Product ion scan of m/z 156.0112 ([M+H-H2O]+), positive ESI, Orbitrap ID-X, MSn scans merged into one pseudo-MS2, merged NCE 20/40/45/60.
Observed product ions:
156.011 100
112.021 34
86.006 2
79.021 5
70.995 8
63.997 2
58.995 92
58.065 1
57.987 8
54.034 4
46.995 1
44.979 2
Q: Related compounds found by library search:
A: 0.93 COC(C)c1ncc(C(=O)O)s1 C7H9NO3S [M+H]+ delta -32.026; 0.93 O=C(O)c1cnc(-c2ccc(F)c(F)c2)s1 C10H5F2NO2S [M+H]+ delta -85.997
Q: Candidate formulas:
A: C4H9F2NS2 (+0.2 ppm), C6H7NO3S (-1.0 ppm), C4HF2N5O (-2.5 ppm)
Q: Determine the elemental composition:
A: C6H7NO3S
Q: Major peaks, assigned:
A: 112.021 C5H6NS+
Q: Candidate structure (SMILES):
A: CC(O)c1ncc(C(=O)O)s1
Q: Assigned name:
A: 2-(1-hydroxyethyl)-1,3-thiazole-5-carboxylic acid
